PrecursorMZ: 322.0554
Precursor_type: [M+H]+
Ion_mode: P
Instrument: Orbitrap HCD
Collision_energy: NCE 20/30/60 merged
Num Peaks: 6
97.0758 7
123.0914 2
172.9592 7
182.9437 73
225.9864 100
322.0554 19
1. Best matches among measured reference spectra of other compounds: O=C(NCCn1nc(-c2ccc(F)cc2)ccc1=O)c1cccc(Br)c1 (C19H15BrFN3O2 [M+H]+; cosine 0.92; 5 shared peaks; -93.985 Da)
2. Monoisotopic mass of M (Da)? 321.0477
3. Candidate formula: C14H16BrN3O
4. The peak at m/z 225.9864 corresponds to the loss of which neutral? C5H8N2
5. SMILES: C(CNC(=O)c1cccc(Br)c1)n1nc(C)cc1C
